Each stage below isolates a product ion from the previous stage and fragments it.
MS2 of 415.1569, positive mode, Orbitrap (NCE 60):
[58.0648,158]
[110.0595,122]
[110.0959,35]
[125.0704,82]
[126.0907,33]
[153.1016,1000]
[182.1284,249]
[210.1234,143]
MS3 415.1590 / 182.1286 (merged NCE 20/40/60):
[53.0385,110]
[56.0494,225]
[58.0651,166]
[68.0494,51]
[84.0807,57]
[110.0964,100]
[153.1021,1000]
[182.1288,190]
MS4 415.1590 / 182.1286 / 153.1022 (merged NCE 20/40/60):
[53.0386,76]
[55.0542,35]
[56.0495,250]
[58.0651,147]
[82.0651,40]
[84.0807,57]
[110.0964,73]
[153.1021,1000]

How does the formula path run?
C18H22F3N4O4+, minus C9H6F3NO3 gives C9H16N3O+, minus CH3N gives C8H13N2O+
Ion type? [M+H]+
Formula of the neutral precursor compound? C18H21F3N4O4
Structure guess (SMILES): CCN1CCC2(CC1)NC(=O)N(CC(=O)Nc1ccc(OC(F)(F)F)cc1)C2=O
